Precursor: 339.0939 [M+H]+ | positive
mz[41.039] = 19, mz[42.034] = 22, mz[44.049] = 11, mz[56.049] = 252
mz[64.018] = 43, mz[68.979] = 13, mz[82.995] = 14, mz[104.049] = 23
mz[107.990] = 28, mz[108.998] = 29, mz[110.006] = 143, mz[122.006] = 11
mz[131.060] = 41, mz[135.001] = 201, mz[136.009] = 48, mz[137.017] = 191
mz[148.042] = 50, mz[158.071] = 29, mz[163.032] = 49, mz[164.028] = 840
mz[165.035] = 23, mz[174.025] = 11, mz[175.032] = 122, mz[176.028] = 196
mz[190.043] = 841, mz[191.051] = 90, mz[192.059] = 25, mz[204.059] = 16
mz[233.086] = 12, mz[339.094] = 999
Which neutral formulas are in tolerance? C13H14N4O7 (+1.1 ppm), C14H18N4O2S2 (-1.5 ppm), C10H18ClF3N2O5 (+2.9 ppm); 53 CHNOPSFCl formulas within 5 ppm. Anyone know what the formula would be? C14H18N4O2S2. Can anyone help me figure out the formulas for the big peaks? 190.043 C9H8N3S+, 164.028 C7H6N3S+, 56.049 C3H6N+. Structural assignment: O=S(=O)(C1CC1)N(C)CC1CN(c2ncnc3ccsc23)C1. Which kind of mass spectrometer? Orbitrap ID-X, MSn scans merged into one pseudo-MS2. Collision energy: merged NCE 20/40/45/60.
